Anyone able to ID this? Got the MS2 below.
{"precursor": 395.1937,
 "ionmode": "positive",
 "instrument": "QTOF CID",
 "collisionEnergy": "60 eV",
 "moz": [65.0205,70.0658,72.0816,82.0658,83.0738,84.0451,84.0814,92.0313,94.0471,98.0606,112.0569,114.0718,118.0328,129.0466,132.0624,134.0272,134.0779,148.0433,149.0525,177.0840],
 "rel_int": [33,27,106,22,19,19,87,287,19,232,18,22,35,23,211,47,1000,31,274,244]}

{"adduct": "[M+H]+", "formula": "C16H28F2N4O3S", "smiles": "O=C(NC1CCN(CC(F)F)C1)N1CCC(S(=O)(=O)N2CCCC2)CC1"}
